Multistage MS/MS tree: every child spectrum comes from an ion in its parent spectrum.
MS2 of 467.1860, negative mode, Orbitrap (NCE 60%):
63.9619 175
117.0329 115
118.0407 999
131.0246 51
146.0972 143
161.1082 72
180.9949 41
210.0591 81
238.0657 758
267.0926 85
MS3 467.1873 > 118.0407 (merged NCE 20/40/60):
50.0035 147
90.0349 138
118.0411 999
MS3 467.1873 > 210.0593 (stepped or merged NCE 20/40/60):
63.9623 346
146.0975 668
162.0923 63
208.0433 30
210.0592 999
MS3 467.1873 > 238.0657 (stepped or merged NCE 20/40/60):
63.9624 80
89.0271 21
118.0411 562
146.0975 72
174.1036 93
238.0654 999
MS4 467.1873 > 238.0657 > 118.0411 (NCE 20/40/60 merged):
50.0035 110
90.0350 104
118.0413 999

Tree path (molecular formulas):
C23H27N6O3S- -(C17H23N3O3S)-> C6H4N3-
C23H27N6O3S- -(C13H15N3O)-> C10H12N3O2S- -(C4H8O2S)-> C6H4N3-
adduct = [M-H]-
formula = C23H28N6O3S
smiles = CCC(C)n1nnc2cc(S(=O)(=O)N(C)CC(=O)NCCc3c[nH]c4ccccc34)ccc21
